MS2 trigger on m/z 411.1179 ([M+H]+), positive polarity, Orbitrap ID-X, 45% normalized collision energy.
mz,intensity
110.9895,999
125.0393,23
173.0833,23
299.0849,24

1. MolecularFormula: C22H19FN2O3S
2. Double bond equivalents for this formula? 14
3. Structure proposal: O=C(COc1ccccc1F)Nc1ccc2c(c1)CN(C(=O)c1cccs1)CC2
